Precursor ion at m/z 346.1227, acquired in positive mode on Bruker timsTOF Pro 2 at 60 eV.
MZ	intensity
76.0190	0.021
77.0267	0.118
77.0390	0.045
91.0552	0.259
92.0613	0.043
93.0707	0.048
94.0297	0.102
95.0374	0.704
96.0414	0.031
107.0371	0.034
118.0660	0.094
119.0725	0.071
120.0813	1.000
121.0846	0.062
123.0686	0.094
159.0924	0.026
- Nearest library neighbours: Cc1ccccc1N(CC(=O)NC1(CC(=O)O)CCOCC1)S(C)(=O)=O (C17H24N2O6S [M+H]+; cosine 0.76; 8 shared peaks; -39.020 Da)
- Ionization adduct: [M+H]+
- State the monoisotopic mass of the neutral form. 345.1147
- Candidate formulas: C17H19N3O3S (+2.1 ppm), C14H17F2N3O5 (+5.2 ppm), C13H23Cl2F2N3O (-9.3 ppm); 73 CHNOPSFCl formulas within 10 ppm
- So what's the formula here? C17H19N3O3S
- Proposed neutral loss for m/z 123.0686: C10H11N2O2S
- Indicative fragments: 77.0390 = phenyl
- Resolved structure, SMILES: CCOc1ccc(S(=O)(=O)N(CCC#N)c2cccc(C)c2)cn1
- Which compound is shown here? N-(2-cyanoethyl)-6-ethoxy-N-(3-methylphenyl)pyridine-3-sulfonamide
